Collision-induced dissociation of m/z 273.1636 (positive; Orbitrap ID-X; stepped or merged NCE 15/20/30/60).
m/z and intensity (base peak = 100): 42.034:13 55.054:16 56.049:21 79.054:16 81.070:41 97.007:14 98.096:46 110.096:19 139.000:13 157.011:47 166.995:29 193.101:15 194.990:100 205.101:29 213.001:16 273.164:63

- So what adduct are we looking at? [M+H-H2O]+
- Monoisotopic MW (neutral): 290.1664
- Deduce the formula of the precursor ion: C13H25N2O2S+
- Product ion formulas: 205.101 C8H17N2O2S+; 98.096 C6H12N+; 81.070 C6H9+
- Interpret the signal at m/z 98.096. C6H12N+
- Seeing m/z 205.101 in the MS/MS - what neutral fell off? C5H8
- Formula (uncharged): C13H26N2O3S
- Double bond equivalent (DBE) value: 2
- Notes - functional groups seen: alcohol; sulfonamide; piperidine
- Candidate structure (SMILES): CC1CCN(S(=O)(=O)N(C)CC2(O)CCCC2)CC1
